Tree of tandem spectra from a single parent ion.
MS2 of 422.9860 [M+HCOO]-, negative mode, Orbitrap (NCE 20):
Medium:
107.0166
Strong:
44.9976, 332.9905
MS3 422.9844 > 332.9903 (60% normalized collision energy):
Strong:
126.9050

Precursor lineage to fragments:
C13H13FIN2O5- -(C2H2O4)-> C11H11FIN2O-
Neutral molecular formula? C12H12FIN2O3
Connectivity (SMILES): c1cc(N2CC(CNC(C)=O)OC2=O)cc(F)c1I
